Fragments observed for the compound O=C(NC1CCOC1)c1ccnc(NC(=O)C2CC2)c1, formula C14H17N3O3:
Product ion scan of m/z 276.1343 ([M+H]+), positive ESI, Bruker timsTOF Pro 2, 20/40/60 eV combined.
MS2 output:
Mass  rel. int.  Ion
78.0349  2  C5H4N+
93.0454  2  C5H5N2+
94.0531  5  C5H6N2+
121.0404  10  C6H5N2O+
138.0669  11  C6H8N3O+
162.0681  2  C8H8N3O+
180.0777  3  C8H10N3O2+
189.0667  8  C10H9N2O2+
191.0823  4  C10H11N2O2+
208.1087  60  C10H14N3O2+
258.1242  14  C14H16N3O2+
276.1351  100  C14H18N3O3+
Collision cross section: 171.5
